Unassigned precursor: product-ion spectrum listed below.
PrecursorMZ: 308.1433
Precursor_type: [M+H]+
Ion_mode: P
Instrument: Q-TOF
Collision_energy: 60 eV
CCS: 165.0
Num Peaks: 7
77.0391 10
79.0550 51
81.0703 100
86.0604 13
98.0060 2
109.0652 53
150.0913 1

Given [M+H]+, one obtains M = 308.1433 - 1.0073 = 307.1360 Da.
Mass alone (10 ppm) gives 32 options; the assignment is C15H21N3O2S, error +1.9 ppm, RDBE 7.
Assigned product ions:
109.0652 C7H9O+, loss of C8H13N3OS
86.0604 C4H8NO+, loss of C11H14N2OS
81.0703 C6H9+, loss of C9H13N3O2S
79.0550 C6H7+, loss of C9H15N3O2S
77.0391 C6H5+, loss of C9H17N3O2S
Fragment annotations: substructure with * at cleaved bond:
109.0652 *C(=O)C1CCCCC1*
86.0604 *N1CCCC1=O
81.0703 *C1CCCCC1*
79.0550 *C1CCCCC1*
Structure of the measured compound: rac-(1R,2S)-2-(2-oxopyrrolidin-1-yl)-N-[(1,3-thiazol-2-yl)methyl]cyclohexane-1-carboxamide, C15H21N3O2S, O=C(NCc1nccs1)C1CCCCC1N1CCCC1=O.
Can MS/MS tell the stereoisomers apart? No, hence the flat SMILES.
